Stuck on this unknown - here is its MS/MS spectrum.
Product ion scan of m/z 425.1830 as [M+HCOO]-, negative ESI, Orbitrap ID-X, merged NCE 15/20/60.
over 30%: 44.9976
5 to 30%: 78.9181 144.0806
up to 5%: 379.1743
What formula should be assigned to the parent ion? C22H25N4O5-
What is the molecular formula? C21H24N4O3
Can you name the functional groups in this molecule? amide, methoxy, benzene ring
Resolved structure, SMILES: CCOc1cc(CNC(=O)c2cn(-c3ccc(C)c(C)c3)nn2)ccc1OC
What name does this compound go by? 1-(3,4-dimethylphenyl)-N-(3-ethoxy-4-methoxybenzyl)-1H-1,2,3-triazole-4-carboxamide
